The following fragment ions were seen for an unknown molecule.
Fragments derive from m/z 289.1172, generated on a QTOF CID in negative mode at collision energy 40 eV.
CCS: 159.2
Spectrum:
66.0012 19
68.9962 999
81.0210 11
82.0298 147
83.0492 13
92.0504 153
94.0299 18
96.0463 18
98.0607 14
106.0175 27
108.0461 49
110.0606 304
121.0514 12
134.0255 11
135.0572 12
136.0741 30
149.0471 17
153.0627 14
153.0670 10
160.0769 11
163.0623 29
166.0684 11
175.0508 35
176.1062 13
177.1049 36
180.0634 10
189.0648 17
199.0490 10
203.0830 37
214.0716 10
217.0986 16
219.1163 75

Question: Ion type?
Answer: [M-H]-
Question: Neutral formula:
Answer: C13H17F3N2O2
Question: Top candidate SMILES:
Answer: CCc1noc(C)c1C(=O)NC(C)(C1CC1)C(F)(F)F
